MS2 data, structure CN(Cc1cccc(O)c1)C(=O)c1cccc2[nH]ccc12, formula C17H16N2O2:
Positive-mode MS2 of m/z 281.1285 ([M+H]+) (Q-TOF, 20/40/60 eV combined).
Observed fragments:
strong (>30%): 281.128 [C17H17N2O2+] 144.046 [C9H6NO+] 107.050 [C7H7O+]
medium (5-30%): 250.087 [C16H12NO2+] 224.108 116.050 [C8H6N+] 79.055 [C6H7+] 77.039 [C6H5+]
weak (<5%): 130.066 [C9H8N+] 89.039 [C7H5+]
CCS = 165.9
